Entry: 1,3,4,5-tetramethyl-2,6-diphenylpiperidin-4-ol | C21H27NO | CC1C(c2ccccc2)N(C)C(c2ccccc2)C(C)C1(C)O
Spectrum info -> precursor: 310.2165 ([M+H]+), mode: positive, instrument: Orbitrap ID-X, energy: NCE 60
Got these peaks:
(148.1116 4) / (143.0851 5) / (131.0851 5) / (128.0616 2) / (120.0803 100) / (118.0647 2) / (117.0694 8) / (105.0694 10) / (91.0538 26) / (79.0538 3) / (43.0177 20) / (42.0337 9)
